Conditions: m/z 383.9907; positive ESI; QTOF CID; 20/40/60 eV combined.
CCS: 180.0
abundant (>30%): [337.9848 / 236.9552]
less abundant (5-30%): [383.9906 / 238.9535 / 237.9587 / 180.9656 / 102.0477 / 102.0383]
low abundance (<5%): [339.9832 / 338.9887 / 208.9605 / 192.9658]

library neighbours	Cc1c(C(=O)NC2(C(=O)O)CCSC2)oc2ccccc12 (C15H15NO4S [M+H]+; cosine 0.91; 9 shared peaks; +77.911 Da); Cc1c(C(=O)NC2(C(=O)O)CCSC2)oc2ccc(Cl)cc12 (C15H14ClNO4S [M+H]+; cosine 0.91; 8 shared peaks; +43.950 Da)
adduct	[M+H]+
neutral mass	382.9827
formula	C15H14BrNO4S
neutral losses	CH2O2 (formic acid (or H2O + CO)) to 337.9848
smiles	Cc1c(C(=O)NC2(C(=O)O)CCSC2)oc2ccc(Br)cc12
